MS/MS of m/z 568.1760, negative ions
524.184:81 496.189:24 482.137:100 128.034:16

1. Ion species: [M-H]-
2. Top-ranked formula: C28H31N3O8S
3. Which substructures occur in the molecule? carboxylic acid; methoxy; benzene ring; thiophene; pyrimidine
4. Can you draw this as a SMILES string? COc1ccccc1C(Cn1c(=O)n(C(C)(C)C(=O)O)c(=O)c2c(C)c(-c3ncco3)sc21)OC1CCOCC1
5. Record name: Firsocostat
6. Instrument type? Orbitrap ID-X
7. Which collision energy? 20% (normalized)
